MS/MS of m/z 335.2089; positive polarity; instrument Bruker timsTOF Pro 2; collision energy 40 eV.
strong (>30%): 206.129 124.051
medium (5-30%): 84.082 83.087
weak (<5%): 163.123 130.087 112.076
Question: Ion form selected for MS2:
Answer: [M+H]+
Question: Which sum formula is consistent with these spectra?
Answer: C17H26N4O3
Question: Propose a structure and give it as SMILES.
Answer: Cn1cc(NC(=O)N2CCC(C)(C(=O)O)C2)c(C2CCCCC2)n1
